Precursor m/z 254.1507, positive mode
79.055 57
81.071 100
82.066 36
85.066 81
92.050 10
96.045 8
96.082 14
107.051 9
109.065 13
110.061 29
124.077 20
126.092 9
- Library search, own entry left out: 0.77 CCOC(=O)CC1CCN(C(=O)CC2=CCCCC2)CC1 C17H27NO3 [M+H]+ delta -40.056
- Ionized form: [M+H]+
- What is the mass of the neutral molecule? 253.1426
- Assigned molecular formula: C12H19N3O3
- Output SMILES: CC(C)c1noc(N2CC(C)C(CC(=O)O)C2)n1
- Best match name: rac-2-[(3R,4R)-4-methyl-1-[3-(propan-2-yl)-1,2,4-oxadiazol-5-yl]pyrrolidin-3-yl]acetic acid
- Instrument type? Bruker timsTOF Pro 2
- Which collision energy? 40 eV
- CCS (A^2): 159.5
